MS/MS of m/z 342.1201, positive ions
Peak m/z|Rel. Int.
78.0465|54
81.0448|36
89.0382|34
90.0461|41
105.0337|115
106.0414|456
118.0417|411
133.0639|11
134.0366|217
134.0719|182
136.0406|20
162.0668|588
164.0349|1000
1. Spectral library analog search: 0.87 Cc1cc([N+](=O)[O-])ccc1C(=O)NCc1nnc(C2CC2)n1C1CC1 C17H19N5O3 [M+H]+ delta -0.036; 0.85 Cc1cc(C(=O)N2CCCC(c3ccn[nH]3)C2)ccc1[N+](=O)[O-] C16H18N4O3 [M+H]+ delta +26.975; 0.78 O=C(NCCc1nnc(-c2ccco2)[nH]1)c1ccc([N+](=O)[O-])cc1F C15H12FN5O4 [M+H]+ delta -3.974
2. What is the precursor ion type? [M+H]+
3. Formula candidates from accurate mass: C10H20ClF4N3O3 (-0.3 ppm), C9H21ClN7O3P (-1.1 ppm), C16H15N5O4 (+1.2 ppm), C13H19ClF3N3O2 (+3.0 ppm); 61 CHNOPSFCl formulas within 10 ppm
4. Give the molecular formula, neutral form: C16H15N5O4
5. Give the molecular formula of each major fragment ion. 164.0349 C8H6NO3+, 162.0668 C8H8N3O+, 106.0414 C5H4N3+
6. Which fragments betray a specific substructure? 105.0337 = benzoyl
7. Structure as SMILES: Cc1cc([N+](=O)[O-])ccc1C(=O)NCCc1nnc(-c2ccco2)[nH]1
8. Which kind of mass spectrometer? Bruker timsTOF Pro 2
9. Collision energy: 40 eV
10. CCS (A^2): 183.4
